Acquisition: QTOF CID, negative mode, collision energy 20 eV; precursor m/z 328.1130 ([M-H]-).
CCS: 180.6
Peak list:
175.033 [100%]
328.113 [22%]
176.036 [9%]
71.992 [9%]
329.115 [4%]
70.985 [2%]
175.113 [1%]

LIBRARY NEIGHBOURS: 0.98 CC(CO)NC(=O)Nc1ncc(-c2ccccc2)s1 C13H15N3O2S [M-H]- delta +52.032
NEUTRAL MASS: 329.1198
CANDIDATE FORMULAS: C11H18F3N3O5 (+1.3 ppm), C17H19N3O2S (+1.5 ppm), C16H24ClNO2S (-4.1 ppm), C9H24ClN7S2 (-6.2 ppm), C12H17F2N7S (-9.6 ppm); 52 CHNOPSFCl formulas within 10 ppm
FORMULA: C17H19N3O2S
GROUPS: urea; benzene ring
SMILES: O=C(Nc1csnc1-c1ccccc1)NC1CCOC1C1CC1
NAME: rac-3-[(2R,3S)-2-cyclopropyloxolan-3-yl]-1-(3-phenyl-1,2-thiazol-4-yl)urea
